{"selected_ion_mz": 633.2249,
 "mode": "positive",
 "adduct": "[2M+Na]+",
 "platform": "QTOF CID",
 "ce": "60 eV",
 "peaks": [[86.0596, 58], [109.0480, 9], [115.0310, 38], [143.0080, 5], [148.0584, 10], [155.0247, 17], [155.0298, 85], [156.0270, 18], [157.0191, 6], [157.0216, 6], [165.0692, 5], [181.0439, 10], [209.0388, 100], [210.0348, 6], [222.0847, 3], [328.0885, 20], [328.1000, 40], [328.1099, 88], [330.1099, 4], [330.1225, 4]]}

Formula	C15H16FN3O3
Fragments	222.0847 C8H13N3NaO3+; 86.0596 C4H8NO+
Groups	amide; benzene ring; morpholine; aryl fluoride
Name	2-(2-fluorophenyl)-1-[3-(5-methyl-1,2,4-oxadiazol-3-yl)morpholin-4-yl]ethan-1-one
Smiles	Cc1nc(C2COCCN2C(=O)Cc2ccccc2F)no1
